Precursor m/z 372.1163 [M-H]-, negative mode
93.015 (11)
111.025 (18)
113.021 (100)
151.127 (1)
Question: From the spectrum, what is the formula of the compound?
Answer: C19H17F2N3O3
Question: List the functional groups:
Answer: carboxylic acid; amide; benzene ring; pyridine; aryl fluoride
Question: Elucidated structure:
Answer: O=C(O)CCN(Cc1cccc(F)c1F)C(=O)Cc1c[nH]c2ncccc12
Question: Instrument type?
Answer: Bruker timsTOF Pro 2
Question: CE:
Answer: 60 eV
Question: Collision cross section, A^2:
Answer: 189.3
